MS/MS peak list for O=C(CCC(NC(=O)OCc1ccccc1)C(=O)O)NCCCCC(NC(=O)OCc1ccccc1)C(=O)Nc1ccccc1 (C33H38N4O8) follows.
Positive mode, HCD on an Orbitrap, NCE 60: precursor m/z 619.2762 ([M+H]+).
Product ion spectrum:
181.101 | 2
174.128 | 2 "C12H16N+"
91.054 | 100 "C7H7+"
84.081 | 75 "C5H10N+"
82.065 | 2 "C5H8N+"
65.038 | 7
56.049 | 5 "C3H6N+"
